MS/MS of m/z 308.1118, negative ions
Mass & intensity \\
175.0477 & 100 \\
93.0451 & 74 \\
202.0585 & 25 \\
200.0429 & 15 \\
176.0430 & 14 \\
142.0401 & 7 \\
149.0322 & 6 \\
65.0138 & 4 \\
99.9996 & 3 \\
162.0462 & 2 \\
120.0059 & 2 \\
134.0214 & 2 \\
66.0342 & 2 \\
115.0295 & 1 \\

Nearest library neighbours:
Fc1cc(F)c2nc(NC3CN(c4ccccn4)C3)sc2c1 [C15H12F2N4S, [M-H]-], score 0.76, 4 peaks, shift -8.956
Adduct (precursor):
[M-H]-
Which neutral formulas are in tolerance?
C19H19NOS (+1.1 ppm), C16H20FNO2S (-2.6 ppm), C14H14F3N5 (-3.4 ppm), C7H19F3N5O3P (+4.3 ppm); 16 CHNOPSFCl formulas within 5 ppm
Anyone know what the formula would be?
C14H14F3N5
Annotate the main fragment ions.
202.0585 C8H7F3N3-, 200.0429 C8H5F3N3-, 176.0430 C6H5F3N3-, 175.0477 C7H6F3N2-, 149.0322 C5H4F3N2-, 142.0401 C8H4N3-, 93.0451 C5H5N2-
Any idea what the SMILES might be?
Cc1nc(NC2CN(c3ccccn3)C2)cc(C(F)(F)F)n1
MS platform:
Orbitrap ID-X
CE:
NCE 60%
